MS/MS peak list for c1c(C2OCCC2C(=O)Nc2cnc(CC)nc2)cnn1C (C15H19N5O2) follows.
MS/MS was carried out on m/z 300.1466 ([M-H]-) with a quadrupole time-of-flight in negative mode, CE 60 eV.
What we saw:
**++ 5–30 %** 95.0618 [C5H7N2-]
**+++ > 30 %** 107.0494 122.0729 [C6H8N3-]
